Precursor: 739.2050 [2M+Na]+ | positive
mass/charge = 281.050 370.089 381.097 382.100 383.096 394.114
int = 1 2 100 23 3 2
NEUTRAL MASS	358.1075
FORMULA	C15H17F3N4OS
RDBE	8
INSTRUMENT	Bruker timsTOF Pro 2
COLLISION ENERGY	20 eV
CCS	253.7
